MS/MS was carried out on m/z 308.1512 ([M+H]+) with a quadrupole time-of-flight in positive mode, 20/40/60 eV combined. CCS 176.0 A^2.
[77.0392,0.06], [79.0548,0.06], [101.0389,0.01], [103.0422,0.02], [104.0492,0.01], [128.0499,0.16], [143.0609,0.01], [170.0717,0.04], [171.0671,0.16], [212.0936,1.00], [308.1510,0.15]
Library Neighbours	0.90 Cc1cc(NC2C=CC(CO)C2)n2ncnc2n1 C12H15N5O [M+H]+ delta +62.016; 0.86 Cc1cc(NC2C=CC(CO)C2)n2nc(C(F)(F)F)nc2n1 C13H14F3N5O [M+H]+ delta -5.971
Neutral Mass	307.1433
Formula	C17H17N5O
Smiles	OCC1C=CC(Nc2cc(-c3ccccc3)nc3ncnn23)C1
Name	[(1R,4S)-4-({5-phenyl-[1,2,4]triazolo[1,5-a]pyrimidin-7-yl}amino)cyclopent-2-en-1-yl]methanol
